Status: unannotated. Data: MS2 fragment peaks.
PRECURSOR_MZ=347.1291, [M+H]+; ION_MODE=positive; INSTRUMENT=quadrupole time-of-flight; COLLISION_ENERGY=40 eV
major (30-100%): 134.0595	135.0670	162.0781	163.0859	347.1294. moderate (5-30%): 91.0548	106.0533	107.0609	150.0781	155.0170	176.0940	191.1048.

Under [M+H]+, neutral M equals 347.1291 - 1.0073 = 346.1218 Da.
formula_candidates=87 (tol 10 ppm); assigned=C15H18N6O2S; error=+1.8 ppm; rdbe=10
Working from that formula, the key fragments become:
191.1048 C8H11N6+, loss of C7H8O2S
176.0940 C8H10N5+, loss of C7H9NO2S
162.0781 C7H8N5+, loss of C8H11NO2S
155.0170 C7H7O2S+, loss of C8H12N6
150.0781 C6H8N5+, loss of C9H11NO2S
135.0670 C6H7N4+, loss of C9H12N2O2S
91.0548 C7H7+, loss of C8H12N6O2S
Substructure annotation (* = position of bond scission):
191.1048 *NCCNc1ccc2nc(C)nn2n1
176.0940 *CCNc1ccc2nc(C)nn2n1
162.0781 *CNc1ccc2nc(C)nn2n1
155.0170 *S(=O)(=O)c1ccc(C)cc1
Solution: 4-methyl-N-[2-({2-methyl-[1,2,4]triazolo[1,5-b]pyridazin-6-yl}amino)ethyl]benzene-1-sulfonamide (C15H18N6O2S), SMILES Cc1ccc(S(=O)(=O)NCCNc2ccc3nc(C)nn3n2)cc1.
